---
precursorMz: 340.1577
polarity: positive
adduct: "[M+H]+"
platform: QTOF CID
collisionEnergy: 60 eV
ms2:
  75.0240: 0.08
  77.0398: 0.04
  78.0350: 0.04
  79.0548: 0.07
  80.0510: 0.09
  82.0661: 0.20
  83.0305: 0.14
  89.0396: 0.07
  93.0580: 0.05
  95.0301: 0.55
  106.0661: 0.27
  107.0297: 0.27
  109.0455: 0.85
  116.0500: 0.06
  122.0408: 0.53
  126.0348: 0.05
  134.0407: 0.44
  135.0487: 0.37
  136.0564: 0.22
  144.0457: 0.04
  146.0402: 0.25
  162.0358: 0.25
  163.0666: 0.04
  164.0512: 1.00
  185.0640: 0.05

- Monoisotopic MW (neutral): 339.1495
- Which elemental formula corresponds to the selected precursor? C18H19FN5O+
- Fragment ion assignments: 144.0457 C9H6NO+; 116.0500 C8H6N+; 109.0455 C7H6F+; 95.0301 C6H4F+; 82.0661 C5H8N+
- What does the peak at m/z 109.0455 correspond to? C7H6F+
- Loss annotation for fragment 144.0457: C9H13FN4
- Characteristic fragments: 109.0455 = fluorobenzyl
- Molecular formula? C18H18FN5O
- What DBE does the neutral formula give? 12
- Annotated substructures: amide, benzene ring, piperidine, aryl fluoride
- SMILES: O=C(c1cn(-c2ccc(F)cc2)nn1)N1CCC(n2cccc2)CC1
- Identified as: 1-[1-(4-fluorophenyl)-1H-1,2,3-triazole-4-carbonyl]-4-(1H-pyrrol-1-yl)piperidine
